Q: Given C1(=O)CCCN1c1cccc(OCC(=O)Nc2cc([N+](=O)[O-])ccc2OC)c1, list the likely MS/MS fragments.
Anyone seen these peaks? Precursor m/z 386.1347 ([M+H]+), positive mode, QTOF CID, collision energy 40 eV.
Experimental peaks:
s (>30%): [122.061 [C7H8NO+] / 162.092 [C10H12NO+] / 178.087 [C10H12NO2+] / 190.087 [C11H12NO2+]]
m (5-30%): [69.034 [C4H5O+] / 105.034 [C7H5O+] / 134.061 [C8H8NO+] / 218.081 [C12H12NO3+]]
Collision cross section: 185.0
